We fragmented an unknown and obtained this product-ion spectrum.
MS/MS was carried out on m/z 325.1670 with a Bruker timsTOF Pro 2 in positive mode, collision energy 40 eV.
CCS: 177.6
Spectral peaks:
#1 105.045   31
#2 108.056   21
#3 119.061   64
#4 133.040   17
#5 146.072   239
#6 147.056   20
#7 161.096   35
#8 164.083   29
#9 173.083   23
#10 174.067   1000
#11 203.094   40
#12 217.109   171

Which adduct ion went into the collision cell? [M+H]+
Proposed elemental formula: C18H20N4O2
Enter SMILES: c1(C)cccc(OCCNC(=O)c2cnc3cc(C)nn3c2C)c1
